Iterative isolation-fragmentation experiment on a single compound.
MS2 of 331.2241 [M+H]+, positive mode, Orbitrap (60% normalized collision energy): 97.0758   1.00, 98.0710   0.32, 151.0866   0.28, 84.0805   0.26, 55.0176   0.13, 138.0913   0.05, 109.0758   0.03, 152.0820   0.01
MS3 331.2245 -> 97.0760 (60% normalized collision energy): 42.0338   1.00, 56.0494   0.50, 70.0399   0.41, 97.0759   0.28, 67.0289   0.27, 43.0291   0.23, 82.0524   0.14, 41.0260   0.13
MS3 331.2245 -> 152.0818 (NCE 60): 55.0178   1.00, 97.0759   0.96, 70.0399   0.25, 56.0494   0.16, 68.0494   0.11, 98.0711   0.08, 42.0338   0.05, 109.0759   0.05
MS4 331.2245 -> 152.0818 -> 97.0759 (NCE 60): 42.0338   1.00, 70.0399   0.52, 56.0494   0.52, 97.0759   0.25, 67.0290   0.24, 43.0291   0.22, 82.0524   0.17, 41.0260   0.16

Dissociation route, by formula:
C17H27N6O+ -(C12H18N4O)-> C5H9N2+
C17H27N6O+ -(C10H17N3)-> C7H10N3O+ -(C2HNO)-> C5H9N2+
Determine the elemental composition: C17H26N6O
What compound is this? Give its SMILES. CCn1cnnc1C1CCCCN1C(=O)CCn1nc(C)cc1C
Structure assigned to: 3-(3,5-DIMETHYL-1H-PYRAZOL-1-YL)-1-[2-(4-ETHYL-4H-1,2,4-TRIAZOL-3-YL)PIPERIDIN-1-YL]PROPAN-1-ONE
